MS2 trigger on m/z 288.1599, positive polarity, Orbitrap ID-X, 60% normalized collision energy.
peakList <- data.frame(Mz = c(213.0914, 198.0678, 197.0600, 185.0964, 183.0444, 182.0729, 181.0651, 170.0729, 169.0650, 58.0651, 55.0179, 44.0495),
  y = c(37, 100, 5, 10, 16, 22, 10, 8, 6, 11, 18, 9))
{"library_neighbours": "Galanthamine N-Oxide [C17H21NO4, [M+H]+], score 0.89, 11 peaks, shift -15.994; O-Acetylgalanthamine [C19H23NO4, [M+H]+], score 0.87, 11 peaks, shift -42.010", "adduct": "[M+H]+", "formula": "C17H21NO3", "rdbe": "8", "class": "Alkaloids and derivatives > Amaryllidaceae alkaloids > Galanthamine-type amaryllidaceae alkaloids", "np_class": "Alkaloids; Tyrosine alkaloids", "name": "galanthamine", "smiles": "COc1ccc2c3c1OC1CC(O)C=CC31CCN(C)C2"}
